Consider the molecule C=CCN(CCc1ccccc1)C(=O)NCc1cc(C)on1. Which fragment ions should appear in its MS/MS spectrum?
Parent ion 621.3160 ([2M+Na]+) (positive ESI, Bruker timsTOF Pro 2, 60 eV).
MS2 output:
mz = [106.029, 149.068, 161.032, 161.036, 182.094, 184.113, 188.107, 240.116, 322.152];
intensity = [3, 3, 20, 5, 3, 9, 10, 3, 100];
label = ["C6H4NO+", "C6H10N2NaO+", "C6H6N2NaO2+", "", "C11H13NNa+", "", "C12H14NO+", "", "C17H21N3NaO2+"]
CCS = 244.2
